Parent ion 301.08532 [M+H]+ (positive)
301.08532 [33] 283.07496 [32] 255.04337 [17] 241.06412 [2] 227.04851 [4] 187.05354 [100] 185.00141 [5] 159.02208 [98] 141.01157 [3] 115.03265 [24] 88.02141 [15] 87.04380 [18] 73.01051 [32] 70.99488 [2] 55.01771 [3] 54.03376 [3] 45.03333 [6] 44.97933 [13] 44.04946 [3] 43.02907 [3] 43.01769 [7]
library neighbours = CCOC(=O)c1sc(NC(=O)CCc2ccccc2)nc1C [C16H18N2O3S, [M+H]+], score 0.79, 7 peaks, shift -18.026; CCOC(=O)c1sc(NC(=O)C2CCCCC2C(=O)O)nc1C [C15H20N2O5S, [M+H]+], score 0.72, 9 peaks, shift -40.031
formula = C12H16N2O5S
fragments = 283.07496 C12H15N2O4S+, 255.04337 C10H11N2O4S+, 187.05354 C7H11N2O2S+, 159.02208 C5H7N2O2S+, 115.03265 C4H7N2S+, 87.04380 C4H7O2+, 45.03333 C2H5O+, 43.01769 C2H3O+
groups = carboxylic acid; ester; amide; thiazole
smiles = OC(=O)CCCC(=O)Nc1nc(C)c(C(=O)OCC)s1
instrument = Orbitrap ID-X, MSn scans merged into one pseudo-MS2
collision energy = stepped or merged NCE 20/30/40/60
